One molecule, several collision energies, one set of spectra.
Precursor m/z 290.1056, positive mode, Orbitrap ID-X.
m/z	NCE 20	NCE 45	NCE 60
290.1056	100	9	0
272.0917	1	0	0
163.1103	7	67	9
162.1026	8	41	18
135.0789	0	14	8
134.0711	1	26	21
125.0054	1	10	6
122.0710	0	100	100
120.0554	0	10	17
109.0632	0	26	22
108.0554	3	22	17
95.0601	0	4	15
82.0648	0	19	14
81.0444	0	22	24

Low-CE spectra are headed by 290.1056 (C15H17ClN3O+); high-CE spectra are headed by 122.0710 (C6H8N3+).
- Which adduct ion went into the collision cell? [M+H]+
- Which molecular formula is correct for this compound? C15H16ClN3O
- Report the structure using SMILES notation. Clc1ccccc1OC1CCN(c2cnccn2)CC1
- What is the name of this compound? 2-[4-(2-chlorophenoxy)-1-piperidinyl]pyrazine
